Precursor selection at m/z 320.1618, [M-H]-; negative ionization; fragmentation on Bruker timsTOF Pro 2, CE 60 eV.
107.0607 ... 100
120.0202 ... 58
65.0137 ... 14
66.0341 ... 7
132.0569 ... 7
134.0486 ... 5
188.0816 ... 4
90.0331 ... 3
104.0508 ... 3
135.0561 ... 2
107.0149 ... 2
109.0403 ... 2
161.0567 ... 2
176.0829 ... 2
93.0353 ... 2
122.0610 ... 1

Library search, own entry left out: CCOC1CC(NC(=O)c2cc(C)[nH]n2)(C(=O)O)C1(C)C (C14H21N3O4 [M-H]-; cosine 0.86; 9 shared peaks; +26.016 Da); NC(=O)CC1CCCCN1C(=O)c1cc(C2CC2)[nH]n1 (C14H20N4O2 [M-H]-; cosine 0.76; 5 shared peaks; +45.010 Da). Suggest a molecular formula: C16H23N3O4. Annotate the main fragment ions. 132.0569 C7H6N3-; 120.0202 C5H2N3O-; 107.0607 C6H7N2-; 66.0341 C4H4N-; 65.0137 C3HN2-. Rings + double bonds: 7. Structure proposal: CCOC1CC(NC(=O)c2cc(C3CC3)[nH]n2)(C(=O)O)C1(C)C.
